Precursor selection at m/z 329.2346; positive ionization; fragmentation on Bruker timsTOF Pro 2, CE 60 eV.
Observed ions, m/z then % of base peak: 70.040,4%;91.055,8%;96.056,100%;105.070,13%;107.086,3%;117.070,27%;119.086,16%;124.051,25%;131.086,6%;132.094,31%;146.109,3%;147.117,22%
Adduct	[M+H]+
Formula	C19H28N4O
Smiles	CC(C)(C)c1ccc(C(C)(C)CNC(=O)CCc2nnc[nH]2)cc1
